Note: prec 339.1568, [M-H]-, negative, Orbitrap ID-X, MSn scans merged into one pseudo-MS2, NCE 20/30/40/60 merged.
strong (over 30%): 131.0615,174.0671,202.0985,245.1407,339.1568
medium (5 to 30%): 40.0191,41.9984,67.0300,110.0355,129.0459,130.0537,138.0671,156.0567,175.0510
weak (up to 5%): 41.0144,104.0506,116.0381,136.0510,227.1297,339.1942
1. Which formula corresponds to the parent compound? C17H20N6O2
2. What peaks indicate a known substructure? 41.9984 = cyanate
3. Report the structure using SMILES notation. CCN(CCNC(=O)c1ccn[nH]1)C(=O)c1cc(C)cc2cn[nH]c12
